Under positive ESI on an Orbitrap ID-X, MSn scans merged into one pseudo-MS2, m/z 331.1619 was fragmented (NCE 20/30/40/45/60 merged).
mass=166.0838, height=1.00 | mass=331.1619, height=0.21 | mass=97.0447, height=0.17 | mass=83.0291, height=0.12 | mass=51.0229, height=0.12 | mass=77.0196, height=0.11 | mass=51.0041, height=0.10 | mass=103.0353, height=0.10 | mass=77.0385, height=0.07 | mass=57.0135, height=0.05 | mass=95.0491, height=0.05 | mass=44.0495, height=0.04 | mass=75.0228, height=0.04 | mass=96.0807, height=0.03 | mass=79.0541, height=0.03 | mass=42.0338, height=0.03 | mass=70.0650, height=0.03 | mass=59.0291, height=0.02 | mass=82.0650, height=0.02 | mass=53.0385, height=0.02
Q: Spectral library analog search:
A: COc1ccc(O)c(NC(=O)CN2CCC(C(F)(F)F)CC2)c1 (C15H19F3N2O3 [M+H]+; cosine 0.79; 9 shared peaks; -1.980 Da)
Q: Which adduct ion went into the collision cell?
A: [M+H]+
Q: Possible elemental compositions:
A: C21H24ClF (-1.3 ppm), C16H21F3N2O2 (-2.7 ppm), C11H27N2O7P (-2.9 ppm), C18H25ClF2O (-4.8 ppm); 23 CHNOPSFCl formulas within 5 ppm
Q: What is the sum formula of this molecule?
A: C16H21F3N2O2
Q: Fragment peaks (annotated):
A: 166.0838 C7H11F3N+; 97.0447 C6H6F+; 83.0291 C5H4F+; 77.0196 C3H3F2+; 51.0229 C4H3+
Q: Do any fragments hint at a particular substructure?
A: 77.0385 = phenyl
Q: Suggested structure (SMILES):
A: CCOc1ccc(NC(=O)CN2CCC(C(F)(F)F)CC2)cc1
Q: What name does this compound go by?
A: N-(4-ethoxyphenyl)-2-[4-(trifluoromethyl)piperidin-1-yl]acetamide
